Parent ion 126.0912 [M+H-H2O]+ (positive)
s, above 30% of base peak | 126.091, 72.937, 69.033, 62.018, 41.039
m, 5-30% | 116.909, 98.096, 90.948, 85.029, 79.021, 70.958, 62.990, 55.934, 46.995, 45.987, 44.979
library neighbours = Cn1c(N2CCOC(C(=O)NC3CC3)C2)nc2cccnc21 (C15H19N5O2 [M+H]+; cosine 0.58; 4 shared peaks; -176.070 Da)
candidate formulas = C7H13NO2 (-1.0 ppm)
formula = C7H13NO2
fragments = 98.096 C6H12N+; 69.033 C4H5O+; 41.039 C3H5+
rdbe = 2
class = Organic acids and derivatives > Carboxylic acids and derivatives > Carboxylic acid derivatives
smiles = C=C(C)C(=O)NCC(C)O
name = N-(2-Hydroxypropyl)methacrylamide
instrument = Orbitrap ID-X, MSn scans merged into one pseudo-MS2
collision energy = stepped or merged NCE 20/30/40/60
